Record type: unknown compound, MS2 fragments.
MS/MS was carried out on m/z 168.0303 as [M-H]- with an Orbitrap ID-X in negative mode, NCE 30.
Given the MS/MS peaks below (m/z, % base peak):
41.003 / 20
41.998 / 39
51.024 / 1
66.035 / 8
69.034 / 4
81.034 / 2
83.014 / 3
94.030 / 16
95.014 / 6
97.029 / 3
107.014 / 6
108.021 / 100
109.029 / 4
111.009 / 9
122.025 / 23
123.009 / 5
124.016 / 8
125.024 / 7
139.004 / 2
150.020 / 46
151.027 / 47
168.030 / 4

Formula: C7H7NO4
Groups: amide; phenol; benzene ring
Name: Didox
Smiles: N(O)C(=O)c1ccc(O)c(O)c1
